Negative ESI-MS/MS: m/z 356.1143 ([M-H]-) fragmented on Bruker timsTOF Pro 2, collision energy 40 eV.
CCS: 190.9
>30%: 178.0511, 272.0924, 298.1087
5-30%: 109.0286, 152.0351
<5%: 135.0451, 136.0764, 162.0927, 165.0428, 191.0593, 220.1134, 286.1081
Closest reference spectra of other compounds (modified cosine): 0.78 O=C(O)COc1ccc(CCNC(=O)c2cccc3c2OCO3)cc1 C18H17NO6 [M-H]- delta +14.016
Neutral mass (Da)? 357.1212
Provide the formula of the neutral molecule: C19H19NO6
Write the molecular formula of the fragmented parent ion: C19H18NO6-
Can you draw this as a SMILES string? O=C(O)COc1ccc(CCNC(=O)c2cccc3c2OCCO3)cc1
